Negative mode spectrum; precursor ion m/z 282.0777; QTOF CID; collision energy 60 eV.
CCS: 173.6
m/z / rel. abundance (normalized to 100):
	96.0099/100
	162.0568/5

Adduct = [M-H]-
Formula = C16H13NO4
Smiles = O=C(O)c1cccc(N2C(=O)C3C4C=CC(C4)C3C2=O)c1
